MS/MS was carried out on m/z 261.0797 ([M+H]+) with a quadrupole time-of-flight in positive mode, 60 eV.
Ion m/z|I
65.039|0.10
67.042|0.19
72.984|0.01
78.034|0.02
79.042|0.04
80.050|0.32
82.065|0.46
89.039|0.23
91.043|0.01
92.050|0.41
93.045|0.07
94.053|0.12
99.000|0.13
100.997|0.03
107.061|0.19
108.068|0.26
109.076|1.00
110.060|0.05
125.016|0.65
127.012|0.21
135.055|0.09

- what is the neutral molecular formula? C14H13ClN2O
- Assigned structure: n1ccc(C)c(NC(=O)Cc2ccc(Cl)cc2)c1
- Which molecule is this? 2-(4-chlorophenyl)-N-(4-methylpyridin-3-yl)acetamide
